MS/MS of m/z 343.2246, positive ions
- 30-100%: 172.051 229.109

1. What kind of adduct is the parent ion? [M+H]+
2. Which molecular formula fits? C18H26N6O
3. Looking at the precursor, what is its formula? C18H27N6O+
4. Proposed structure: CCN1CCN(CCCNC(=O)c2cnn(-c3cccnc3)c2)CC1
5. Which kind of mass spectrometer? Bruker timsTOF Pro 2
6. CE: 40 eV
7. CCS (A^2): 190.7
